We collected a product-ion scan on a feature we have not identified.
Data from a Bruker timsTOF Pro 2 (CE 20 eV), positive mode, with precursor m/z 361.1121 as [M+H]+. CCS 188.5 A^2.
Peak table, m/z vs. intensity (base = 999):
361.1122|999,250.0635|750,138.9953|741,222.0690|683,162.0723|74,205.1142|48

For [M+H]+ the neutral molecule weighs 361.1121 - 1.0073 = 360.1048.
Elemental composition C19H18ClFN2O2 (+2.1 ppm, RDBE 11), picked from 110 formulas within 10 ppm.
Interpreting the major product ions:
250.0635 C13H13ClNO2+, loss of C6H6FN
205.1142 C12H14FN2+, loss of C7H5ClO2
162.0723 C10H9FN+, loss of C9H10ClNO2
Structural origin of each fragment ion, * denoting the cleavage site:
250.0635 *C(=O)C1CCN(C(=O)c2ccc(Cl)cc2)CC1
What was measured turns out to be N(C(=O)C1CCN(C(=O)c2ccc(Cl)cc2)CC1)c1ccc(F)cc1, i.e. C19H18ClFN2O2.
